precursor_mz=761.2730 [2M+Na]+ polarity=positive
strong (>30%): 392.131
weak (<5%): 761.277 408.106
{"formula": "C16H18F3N5O2", "instrument": "Bruker timsTOF Pro 2", "collision_energy": "20 eV", "ccs": "256.1"}
